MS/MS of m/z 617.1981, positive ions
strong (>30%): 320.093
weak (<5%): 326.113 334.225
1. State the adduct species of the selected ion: [2M+Na]+
2. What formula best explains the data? C14H19NO4S
3. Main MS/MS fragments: 320.093 C14H19NNaO4S+
4. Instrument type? Bruker timsTOF Pro 2
5. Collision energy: stepped 20/40/60 eV
6. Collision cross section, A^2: 245.0
